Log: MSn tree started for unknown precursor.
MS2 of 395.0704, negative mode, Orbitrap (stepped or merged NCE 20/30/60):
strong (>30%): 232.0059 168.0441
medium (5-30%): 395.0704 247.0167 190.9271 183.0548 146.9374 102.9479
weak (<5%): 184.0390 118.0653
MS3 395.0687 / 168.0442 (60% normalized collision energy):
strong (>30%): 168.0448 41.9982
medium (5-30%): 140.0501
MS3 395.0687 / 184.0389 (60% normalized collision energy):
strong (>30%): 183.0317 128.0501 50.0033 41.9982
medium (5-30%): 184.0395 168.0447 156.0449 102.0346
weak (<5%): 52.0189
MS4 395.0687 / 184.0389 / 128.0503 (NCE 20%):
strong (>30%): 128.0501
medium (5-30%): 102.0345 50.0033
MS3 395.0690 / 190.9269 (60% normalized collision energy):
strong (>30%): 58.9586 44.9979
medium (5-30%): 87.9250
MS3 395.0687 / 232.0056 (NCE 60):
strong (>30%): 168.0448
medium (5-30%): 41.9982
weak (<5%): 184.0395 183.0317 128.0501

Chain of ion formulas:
C20H15N2O5S-, minus C9H9NO4S gives C11H6NO-
1. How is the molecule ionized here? [M-H]-
2. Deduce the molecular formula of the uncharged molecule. C20H16N2O5S
3. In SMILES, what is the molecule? O=C1Nc2ccc(S(=O)(=O)NC(Cc3ccccc3)C(=O)O)c3cccc1c23
